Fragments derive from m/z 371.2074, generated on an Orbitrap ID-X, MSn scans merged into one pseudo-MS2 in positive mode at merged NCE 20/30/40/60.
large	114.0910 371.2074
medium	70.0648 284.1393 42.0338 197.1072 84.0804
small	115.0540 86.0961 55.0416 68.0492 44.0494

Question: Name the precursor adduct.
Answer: [M+H]+
Question: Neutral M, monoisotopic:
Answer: 370.2005
Question: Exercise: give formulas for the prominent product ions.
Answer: 284.1393 C16H18N3O2+, 197.1072 C13H13N2+, 115.0540 C9H7+, 114.0910 C6H12NO+, 84.0804 C5H10N+, 70.0648 C4H8N+, 42.0338 C2H4N+
Question: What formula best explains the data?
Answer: C20H26N4O3
Question: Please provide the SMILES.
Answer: Cn1cc(C2CN(C(=O)OCCN3CCOCC3)Cc3ccccc32)cn1
